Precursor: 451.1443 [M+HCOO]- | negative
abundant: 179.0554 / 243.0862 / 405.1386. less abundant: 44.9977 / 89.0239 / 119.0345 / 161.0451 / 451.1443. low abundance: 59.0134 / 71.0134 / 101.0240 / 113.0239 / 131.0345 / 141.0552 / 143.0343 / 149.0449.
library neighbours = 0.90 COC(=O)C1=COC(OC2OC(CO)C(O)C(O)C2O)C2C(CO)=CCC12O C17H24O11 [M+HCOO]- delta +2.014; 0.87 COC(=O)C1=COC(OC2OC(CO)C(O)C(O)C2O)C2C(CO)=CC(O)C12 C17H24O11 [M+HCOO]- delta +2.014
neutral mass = 406.1475
candidate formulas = C12H20F2N10O2S (+0.4 ppm), C19H26ClF3N2S (+0.9 ppm), C14H26N6O4S2 (+1.0 ppm), C17H26O11 (-3.5 ppm), C18H31Cl2F3S (-3.6 ppm); 79 CHNOPSFCl formulas within 5 ppm
formula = C17H26O11
precursor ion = C18H27O13-
class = Organic oxygen compounds > Organooxygen compounds > Carbohydrates and carbohydrate conjugates
smiles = COC(=O)C1=COC(OC2OC(CO)C(O)C(O)C2O)C2C(C)OC(O)CC12
name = Morroniside
instrument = Orbitrap ID-X
collision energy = 15% (normalized)
